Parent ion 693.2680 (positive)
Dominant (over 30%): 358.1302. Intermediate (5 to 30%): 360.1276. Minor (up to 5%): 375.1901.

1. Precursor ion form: [2M+Na]+
2. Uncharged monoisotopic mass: 335.1401
3. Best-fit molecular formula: C17H22ClN3O2
4. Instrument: Bruker timsTOF Pro 2
5. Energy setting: 20 eV
6. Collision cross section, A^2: 269.5
